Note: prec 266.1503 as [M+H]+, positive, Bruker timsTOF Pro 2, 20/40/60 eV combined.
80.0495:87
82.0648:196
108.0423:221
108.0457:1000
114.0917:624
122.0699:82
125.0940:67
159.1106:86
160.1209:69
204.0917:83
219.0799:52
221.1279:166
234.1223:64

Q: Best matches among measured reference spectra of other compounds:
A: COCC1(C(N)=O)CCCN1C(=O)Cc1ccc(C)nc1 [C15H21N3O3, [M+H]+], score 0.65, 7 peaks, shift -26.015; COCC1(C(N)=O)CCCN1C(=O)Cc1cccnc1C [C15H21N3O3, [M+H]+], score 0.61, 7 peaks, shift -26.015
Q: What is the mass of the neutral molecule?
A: 265.1426
Q: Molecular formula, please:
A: C13H19N3O3
Q: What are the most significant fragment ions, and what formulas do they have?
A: 234.1223 C12H16N3O2+, 221.1279 C12H17N2O2+, 204.0917 C11H12N2O2+, 114.0917 C6H12NO+, 108.0457 C6H6NO+, 82.0648 C5H8N+, 80.0495 C5H6N+
Q: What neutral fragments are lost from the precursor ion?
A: CH4O (methanol) to 234.1223; CH3NO (formamide (or NH3 + CO)) to 221.1279
Q: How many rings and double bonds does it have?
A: 6
Q: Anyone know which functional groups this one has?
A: amide, methoxy, pyrrolidine
Q: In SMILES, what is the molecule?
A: COCC1(C(N)=O)CCCN1C(=O)c1cc[nH]c1C
